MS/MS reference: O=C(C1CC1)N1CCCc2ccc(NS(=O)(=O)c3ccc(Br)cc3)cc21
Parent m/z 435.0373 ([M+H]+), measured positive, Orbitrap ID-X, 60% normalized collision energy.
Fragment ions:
148.0992 100
187.0864 51
120.0805 50
147.0914 49
69.0332 26
159.0914 15
121.0883 13
188.0941 7
